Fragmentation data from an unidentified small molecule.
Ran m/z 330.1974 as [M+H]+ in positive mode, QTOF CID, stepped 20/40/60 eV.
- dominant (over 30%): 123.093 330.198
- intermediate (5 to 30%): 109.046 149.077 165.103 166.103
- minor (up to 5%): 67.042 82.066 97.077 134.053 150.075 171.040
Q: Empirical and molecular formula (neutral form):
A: C19H24FN3O
Q: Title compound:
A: 3-(3,5-dimethyl-1H-pyrazol-4-yl)-1-(6-fluoro-1-methyl-1,2,3,4-tetrahydroisoquinolin-2-yl)butan-1-one
Q: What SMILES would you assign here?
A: Cc1n[nH]c(C)c1C(C)CC(=O)N1CCc2cc(F)ccc2C1C
